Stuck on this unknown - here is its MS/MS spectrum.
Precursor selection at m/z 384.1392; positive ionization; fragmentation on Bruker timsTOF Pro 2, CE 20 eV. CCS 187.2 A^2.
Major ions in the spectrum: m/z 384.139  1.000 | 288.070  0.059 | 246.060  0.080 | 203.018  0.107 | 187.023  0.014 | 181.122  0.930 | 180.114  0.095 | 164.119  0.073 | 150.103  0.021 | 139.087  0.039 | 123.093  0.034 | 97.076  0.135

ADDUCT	[M+H]+
FORMULA	C17H22FN3O4S
SMILES	CCn1cc(C2CN(S(=O)(=O)c3ccc(OC)c(F)c3C)CCO2)cn1
